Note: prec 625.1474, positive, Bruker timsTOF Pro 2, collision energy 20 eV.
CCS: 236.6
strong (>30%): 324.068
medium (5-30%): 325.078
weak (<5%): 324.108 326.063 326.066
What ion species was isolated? [2M+Na]+. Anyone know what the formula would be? C13H16FNO4S. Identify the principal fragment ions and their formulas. 324.068 C13H16FNNaO4S+. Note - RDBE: 6.
